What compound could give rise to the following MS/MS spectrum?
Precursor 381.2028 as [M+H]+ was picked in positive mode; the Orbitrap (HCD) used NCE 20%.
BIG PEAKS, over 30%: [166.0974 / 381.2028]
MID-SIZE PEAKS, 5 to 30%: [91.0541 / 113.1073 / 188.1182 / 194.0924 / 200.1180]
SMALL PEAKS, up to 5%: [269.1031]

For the [M+H]+ case the neutral comes to 381.2028 - 1.0073 = 380.1955 Da.
Formula: C20H24N6O2, -1.4 ppm, RDBE 12 (one of 35 candidates at 5 ppm).
Major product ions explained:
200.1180 C12H14N3+, loss of C8H11N3O2
194.0924 C9H12N3O2+, loss of C11H13N3
188.1182 C11H14N3+, loss of C9H11N3O2
166.0974 C8H12N3O+, loss of C12H13N3O
91.0541 C7H7+, loss of C13H18N6O2; benzyl/tropylium
The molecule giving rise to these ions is Cc1cc(NC(=O)Cn2nc3n(c2=O)CCCCC3)n(Cc2ccccc2)n1 (C20H24N6O2).
